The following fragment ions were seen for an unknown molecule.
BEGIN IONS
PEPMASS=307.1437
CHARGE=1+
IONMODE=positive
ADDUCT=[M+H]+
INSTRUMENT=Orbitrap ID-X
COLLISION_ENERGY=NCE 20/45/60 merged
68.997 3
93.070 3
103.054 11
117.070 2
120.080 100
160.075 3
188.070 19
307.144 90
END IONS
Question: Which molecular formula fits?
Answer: C19H18N2O2
Question: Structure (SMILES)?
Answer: c1ccc(C2COC(CC3=NC(c4ccccc4)CO3)=N2)cc1
